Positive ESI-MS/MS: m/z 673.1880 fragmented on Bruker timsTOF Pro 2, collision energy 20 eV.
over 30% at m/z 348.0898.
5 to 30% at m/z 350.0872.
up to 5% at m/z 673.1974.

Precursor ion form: [2M+Na]+
What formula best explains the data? C16H15N5OS
Precursor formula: C32H30N10NaO2S2+
